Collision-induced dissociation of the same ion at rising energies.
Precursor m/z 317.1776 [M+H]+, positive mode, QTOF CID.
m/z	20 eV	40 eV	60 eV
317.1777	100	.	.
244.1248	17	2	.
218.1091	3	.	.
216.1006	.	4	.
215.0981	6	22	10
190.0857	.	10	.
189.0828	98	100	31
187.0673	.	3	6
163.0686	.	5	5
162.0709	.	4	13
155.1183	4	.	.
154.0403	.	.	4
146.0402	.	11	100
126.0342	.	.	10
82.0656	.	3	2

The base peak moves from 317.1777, C17H22FN4O+, at the lowest energy to 146.0402, C9H5FN+, at the highest.
fragments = 244.1248 C14H15FN3+, 215.0981 C13H12FN2+, 189.0828 C11H10FN2+, 146.0402 C9H5FN+, 126.0342 C9H4N+
formula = C17H21FN4O
smiles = CCNC(=O)CN1CCN(c2ccc3ccc(F)cc3n2)CC1
